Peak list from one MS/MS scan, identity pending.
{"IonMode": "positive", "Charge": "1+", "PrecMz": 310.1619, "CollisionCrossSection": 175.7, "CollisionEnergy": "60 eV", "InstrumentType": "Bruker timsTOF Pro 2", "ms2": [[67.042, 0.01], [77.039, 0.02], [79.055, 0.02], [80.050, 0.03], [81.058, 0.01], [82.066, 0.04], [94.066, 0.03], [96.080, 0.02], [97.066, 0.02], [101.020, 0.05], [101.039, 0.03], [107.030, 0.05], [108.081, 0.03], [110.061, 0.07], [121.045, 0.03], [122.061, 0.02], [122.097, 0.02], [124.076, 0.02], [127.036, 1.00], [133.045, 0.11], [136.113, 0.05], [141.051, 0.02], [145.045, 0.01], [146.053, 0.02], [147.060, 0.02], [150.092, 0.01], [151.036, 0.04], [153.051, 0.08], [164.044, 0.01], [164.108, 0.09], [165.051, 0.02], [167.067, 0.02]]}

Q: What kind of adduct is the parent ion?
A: [M+H]+
Q: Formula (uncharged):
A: C17H21F2NO2
Q: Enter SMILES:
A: O=C(N1CCC(Cc2cc(F)ccc2F)CC1)C1(CO)CC1
